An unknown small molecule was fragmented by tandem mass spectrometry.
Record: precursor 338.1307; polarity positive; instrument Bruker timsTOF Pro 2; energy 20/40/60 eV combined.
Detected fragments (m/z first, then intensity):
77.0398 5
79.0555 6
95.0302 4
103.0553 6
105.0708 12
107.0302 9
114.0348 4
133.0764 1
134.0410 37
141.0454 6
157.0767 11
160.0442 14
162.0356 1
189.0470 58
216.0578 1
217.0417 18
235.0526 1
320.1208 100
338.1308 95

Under [M+H]+, neutral M equals 338.1307 - 1.0073 = 337.1234 Da.
For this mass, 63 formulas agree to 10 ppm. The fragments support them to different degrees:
C19H16FN3O2 +2.3 ppm, 100%
C9H17F2N9OS -3.1 ppm, 96%
C9H14F3N9O2 +3.5 ppm, 96%
Fragment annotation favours C19H16FN3O2, with a +2.3 ppm error and RDBE of 13.
Interpretation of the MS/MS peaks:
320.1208 C19H15FN3O+, loss of water (H2O)
217.0417 C11H6FN2O2+, loss of C8H11N
189.0470 C10H6FN2O+, loss of C9H11NO
160.0442 C9H5FN2+, loss of C10H12NO2
95.0302 C6H4F+, loss of C13H13N3O2
Hit: N-(4-ethylphenyl)-1-(4-fluorophenyl)-4-oxo-1,4-dihydropyridazine-3-carboxamide, C19H16FN3O2, c1cc(CC)ccc1NC(=O)c1nn(-c2ccc(F)cc2)ccc1=O
